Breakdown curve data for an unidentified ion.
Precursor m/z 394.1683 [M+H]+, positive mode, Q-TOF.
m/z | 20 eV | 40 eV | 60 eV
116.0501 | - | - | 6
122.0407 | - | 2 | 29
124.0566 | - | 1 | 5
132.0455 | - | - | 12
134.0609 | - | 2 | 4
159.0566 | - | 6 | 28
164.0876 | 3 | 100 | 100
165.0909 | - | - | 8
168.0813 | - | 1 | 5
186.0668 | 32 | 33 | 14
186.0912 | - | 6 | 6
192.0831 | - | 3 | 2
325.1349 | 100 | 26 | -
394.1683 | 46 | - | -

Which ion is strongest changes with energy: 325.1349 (C19H18FN2O2+) at the low end, 164.0876 (C10H11FN+) at the high end.
FRAGMENTS: 325.1349 C19H18FN2O2+, 164.0876 C10H11FN+, 122.0407 C7H5FN+
FORMULA: C21H20FN5O2
SMILES: O=C(NC1CCCN(c2ccccc2F)C1=O)c1ccccc1Cn1cncn1
NAME: N-[1-(2-fluorophenyl)-2-oxopiperidin-3-yl]-2-[(1H-1,2,4-triazol-1-yl)methyl]benzamide
